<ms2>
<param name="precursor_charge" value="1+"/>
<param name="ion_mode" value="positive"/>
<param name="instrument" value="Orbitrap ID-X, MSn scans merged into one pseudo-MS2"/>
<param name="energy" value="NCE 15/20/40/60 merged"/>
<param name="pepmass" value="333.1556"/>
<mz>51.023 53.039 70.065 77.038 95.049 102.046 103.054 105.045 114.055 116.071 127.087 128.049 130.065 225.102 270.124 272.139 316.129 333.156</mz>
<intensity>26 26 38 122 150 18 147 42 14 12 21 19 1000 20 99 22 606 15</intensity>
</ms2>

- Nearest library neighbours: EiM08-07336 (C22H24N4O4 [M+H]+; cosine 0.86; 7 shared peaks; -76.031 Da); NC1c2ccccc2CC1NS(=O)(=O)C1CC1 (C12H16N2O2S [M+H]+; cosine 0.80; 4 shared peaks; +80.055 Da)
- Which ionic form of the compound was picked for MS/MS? [M+H]+
- Which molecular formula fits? C16H20N4O4
- Substructure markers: 77.038 = phenyl
- Rings/DBs: 9
- What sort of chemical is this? Organic acids and derivatives > Carboxylic acids and derivatives > Amino acids, peptides, and analogues
- Please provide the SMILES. NC(=O)NCCCC(NC(=O)Cn1ccc2ccccc21)C(=O)O
- Any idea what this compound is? EiM08-11096
